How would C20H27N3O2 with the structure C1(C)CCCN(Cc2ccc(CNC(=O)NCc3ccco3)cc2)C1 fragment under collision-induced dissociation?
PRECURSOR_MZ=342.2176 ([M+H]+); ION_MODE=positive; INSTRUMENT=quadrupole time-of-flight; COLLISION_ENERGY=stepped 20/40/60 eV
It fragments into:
81.035 [20] "C5H5O+"
91.055 [40] "C7H7+"
93.071 [4] "C7H9+"
96.045 [10] "C5H6NO+"
98.097 [2] "C6H12N+"
118.066 [3] "C8H8N+"
119.074 [20] "C8H9N+"
139.051 [37] "C6H7N2O2+"
146.061 [19] "C9H8NO+"
162.080 [2] "C9H10N2O+"
175.088 [6] "C10H11N2O+"
200.108 [6] "C13H14NO+"
243.114 [3] "C14H15N2O2+"
342.218 [100] "C20H28N3O2+"
CCS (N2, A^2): 190.4
